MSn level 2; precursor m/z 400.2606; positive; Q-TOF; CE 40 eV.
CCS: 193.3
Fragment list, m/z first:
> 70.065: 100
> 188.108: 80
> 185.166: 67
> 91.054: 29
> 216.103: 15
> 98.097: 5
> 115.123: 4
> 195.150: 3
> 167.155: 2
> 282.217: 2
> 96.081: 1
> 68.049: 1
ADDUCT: [M+H]+
DIAGNOSTIC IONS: 91.054 = benzyl/tropylium, 70.065 = pyrrolinium (proline/pyrrolidine immonium)
FORMULA: C23H33N3O3
RDBE: 9
SMILES: CCCC(=O)NCC1CCCN(C(=O)C2CCCN2C(=O)Cc2ccccc2)C1
